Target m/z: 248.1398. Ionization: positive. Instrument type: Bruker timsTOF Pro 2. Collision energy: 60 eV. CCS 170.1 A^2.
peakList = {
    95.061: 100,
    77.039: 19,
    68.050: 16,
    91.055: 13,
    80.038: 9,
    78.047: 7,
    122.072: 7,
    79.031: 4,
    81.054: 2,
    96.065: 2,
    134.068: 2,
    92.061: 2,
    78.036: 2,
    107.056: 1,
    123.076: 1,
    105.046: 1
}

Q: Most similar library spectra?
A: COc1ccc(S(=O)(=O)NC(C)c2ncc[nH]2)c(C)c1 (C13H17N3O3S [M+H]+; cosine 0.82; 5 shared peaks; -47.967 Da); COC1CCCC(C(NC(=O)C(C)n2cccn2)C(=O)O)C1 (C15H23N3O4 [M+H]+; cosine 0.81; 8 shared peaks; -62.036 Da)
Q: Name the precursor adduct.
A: [M+H]+
Q: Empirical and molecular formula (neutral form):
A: C13H17N3O2
Q: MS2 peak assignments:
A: 122.072 C6H8N3+, 91.055 C7H7+, 80.038 C4H4N2+, 79.031 C4H3N2+, 78.047 C6H6+, 77.039 C6H5+, 68.050 C4H6N+
Q: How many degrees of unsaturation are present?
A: 7
Q: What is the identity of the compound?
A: N-{3-methoxyspiro[3.3]heptan-1-yl}pyrimidine-4-carboxamide
Q: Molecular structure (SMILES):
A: COC1CC(NC(=O)c2ccncn2)C12CCC2
